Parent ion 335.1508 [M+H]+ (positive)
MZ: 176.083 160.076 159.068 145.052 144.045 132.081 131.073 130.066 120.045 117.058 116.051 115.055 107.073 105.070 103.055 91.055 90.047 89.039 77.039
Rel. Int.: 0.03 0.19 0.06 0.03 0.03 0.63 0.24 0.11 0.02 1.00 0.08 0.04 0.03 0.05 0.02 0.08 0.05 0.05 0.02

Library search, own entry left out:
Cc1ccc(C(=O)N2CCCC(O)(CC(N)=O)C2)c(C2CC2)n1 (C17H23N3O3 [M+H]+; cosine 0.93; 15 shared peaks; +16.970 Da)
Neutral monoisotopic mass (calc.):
334.1430
Formula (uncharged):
C19H18N4O2
Functional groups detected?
ester, benzene ring, pyridine
Write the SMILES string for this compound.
Cc1ccc(C(=O)Oc2ccc(-c3ncn(C)n3)cc2)c(C2CC2)n1
Which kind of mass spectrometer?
Bruker timsTOF Pro 2
Energy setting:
60 eV
Collision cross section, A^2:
189.9
